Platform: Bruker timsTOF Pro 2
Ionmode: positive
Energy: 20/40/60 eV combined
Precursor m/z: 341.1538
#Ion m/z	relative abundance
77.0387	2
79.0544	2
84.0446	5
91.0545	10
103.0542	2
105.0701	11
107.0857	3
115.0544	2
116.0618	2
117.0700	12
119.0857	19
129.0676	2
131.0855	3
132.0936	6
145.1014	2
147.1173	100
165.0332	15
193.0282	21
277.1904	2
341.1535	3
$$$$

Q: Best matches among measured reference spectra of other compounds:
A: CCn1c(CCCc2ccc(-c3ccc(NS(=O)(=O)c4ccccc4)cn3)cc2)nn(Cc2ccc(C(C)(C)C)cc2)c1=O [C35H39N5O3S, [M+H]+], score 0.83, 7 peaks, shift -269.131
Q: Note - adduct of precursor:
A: [M+H]+
Q: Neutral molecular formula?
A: C16H24N2O4S
Q: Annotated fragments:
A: 147.1173 C11H15+, 132.0936 C10H12+, 84.0446 C4H6NO+
Q: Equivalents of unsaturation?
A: 6
Q: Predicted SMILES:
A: Cc1c(C)c(C)c(S(=O)(=O)N2CCOC(C(N)=O)C2)c(C)c1C
